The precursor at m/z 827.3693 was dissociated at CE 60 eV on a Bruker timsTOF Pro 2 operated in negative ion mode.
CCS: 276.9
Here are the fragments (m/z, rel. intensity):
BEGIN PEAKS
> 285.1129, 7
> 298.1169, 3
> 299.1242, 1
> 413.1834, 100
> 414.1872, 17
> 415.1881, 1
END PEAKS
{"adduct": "[2M-H]-", "formula": "C21H26N4O5", "fragments": "413.1834 C21H25N4O5-", "smiles": "O=C(Nc1ccn(CC(=O)N2CCOCC2)n1)c1cccc(OCC2CCCO2)c1"}
